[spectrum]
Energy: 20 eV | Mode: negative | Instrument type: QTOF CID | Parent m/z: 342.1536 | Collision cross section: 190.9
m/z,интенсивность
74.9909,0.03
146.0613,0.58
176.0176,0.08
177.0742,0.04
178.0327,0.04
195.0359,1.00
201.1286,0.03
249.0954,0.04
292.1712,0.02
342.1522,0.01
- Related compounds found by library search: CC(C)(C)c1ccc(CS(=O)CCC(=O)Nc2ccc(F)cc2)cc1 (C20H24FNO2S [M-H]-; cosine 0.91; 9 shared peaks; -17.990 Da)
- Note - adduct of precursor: [M-H]-
- Uncharged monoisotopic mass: 343.1606
- What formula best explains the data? C20H25NO2S
- MS2 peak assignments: 195.0359 C9H9NO2S-; 176.0176 C9H6NOS-; 146.0613 C9H8NO-
- Translate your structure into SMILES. O=S(CCC(=O)Nc1ccccc1)Cc1ccc(C(C)(C)C)cc1
